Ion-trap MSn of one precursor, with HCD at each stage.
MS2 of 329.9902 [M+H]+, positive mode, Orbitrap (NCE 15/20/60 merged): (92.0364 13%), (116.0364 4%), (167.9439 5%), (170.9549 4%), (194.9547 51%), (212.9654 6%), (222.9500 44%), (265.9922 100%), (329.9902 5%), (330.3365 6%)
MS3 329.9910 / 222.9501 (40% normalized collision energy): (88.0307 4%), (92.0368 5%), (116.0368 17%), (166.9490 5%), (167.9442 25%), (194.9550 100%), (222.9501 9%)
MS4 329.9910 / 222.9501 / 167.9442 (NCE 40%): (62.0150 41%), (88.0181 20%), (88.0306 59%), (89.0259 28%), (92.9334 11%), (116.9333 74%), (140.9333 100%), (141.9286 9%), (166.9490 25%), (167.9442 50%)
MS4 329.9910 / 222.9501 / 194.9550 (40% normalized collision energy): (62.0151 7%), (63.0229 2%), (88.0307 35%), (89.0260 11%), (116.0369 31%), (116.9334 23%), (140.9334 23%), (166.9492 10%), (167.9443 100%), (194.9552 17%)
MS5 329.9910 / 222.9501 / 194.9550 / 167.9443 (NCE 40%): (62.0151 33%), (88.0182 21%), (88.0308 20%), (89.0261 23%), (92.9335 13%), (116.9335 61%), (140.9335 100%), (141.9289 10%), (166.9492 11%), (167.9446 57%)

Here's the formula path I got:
C11H13BrN3O2S+, minus C3H9NOS gives C8H4BrN2O+, minus C2HNO gives C6H3BrN+
C11H13BrN3O2S+, minus C3H9NOS gives C8H4BrN2O+, minus CO gives C7H4BrN2+, minus CHN gives C6H3BrN+
formula: C11H12BrN3O2S
smiles: C[S+]([O-])CCNC(=O)c1ccc2c(Br)cnn2c1
name: 3-bromo-N-(2-methanesulfinylethyl)pyrazolo[1,5-a]pyridine-6-carboxamide
